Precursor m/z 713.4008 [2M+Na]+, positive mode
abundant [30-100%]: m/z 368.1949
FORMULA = C19H27N3O3
FRAGMENTS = 368.1949 C19H27N3NaO3+
INSTRUMENT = Bruker timsTOF Pro 2
COLLISION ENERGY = 40 eV
CCS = 273.4
